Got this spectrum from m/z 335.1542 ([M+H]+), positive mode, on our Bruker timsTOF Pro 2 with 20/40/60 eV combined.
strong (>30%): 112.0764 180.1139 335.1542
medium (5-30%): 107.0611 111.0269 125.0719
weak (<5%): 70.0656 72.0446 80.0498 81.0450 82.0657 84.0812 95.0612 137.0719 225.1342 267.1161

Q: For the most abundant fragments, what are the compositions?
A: 180.1139 C9H14N3O+, 125.0719 C6H9N2O+, 112.0764 C6H10NO+, 111.0269 C6H7S+, 107.0611 C6H7N2+
Q: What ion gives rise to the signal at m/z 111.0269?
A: C6H7S+
Q: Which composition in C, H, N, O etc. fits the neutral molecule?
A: C16H22N4O2S
Q: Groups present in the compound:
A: amide; tertiary amine; morpholine; thiophene; pyrazole
Q: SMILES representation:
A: O=C(CN1CCOC(Cn2cccn2)C1)NCCc1cccs1
